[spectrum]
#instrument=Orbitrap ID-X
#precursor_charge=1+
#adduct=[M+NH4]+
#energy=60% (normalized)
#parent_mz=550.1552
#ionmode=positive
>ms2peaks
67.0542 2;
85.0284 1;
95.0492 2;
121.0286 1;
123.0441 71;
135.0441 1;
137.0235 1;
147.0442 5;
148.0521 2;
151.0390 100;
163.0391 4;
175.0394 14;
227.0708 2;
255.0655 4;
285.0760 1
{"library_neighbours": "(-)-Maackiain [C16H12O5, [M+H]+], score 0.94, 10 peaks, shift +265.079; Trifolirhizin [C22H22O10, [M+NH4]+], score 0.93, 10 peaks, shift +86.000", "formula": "C25H24O13", "class": "Isoflavonoids / Furanoisoflavonoids", "smiles": "C12COc3cc(OC4OC(COC(=O)CC(=O)O)C(O)C(O)C4O)ccc3C1Oc1cc3c(cc12)OCO3", "main_family": "Fabaceae"}
